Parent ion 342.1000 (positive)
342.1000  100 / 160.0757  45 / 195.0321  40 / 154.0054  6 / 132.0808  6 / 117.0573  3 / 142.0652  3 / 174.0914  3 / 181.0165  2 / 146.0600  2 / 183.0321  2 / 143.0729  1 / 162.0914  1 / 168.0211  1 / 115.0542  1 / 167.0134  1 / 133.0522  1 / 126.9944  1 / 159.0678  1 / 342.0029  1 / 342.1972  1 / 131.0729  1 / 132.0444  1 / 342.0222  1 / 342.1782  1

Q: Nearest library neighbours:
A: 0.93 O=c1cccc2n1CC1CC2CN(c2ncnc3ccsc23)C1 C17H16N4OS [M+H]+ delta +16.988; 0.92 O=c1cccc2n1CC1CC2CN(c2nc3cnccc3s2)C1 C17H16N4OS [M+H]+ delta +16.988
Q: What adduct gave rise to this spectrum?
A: [M+H]+
Q: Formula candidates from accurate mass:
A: C17H16N3O3P (-0.6 ppm), C18H16ClN3O2 (-1.1 ppm), C9H18ClFN7O2P (-1.4 ppm); 35 CHNOPSFCl formulas within 5 ppm
Q: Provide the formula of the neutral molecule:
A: C18H16ClN3O2
Q: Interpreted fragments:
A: 195.0321 C9H8ClN2O+, 160.0757 C10H10NO+, 154.0054 C7H5ClNO+, 142.0652 C10H8N+, 132.0808 C9H10N+, 117.0573 C8H7N+
Q: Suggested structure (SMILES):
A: O=c1cccc2n1CC1CC2CN(c2nc3ccc(Cl)cc3o2)C1
Q: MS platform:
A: Orbitrap ID-X
Q: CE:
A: merged NCE 20/60
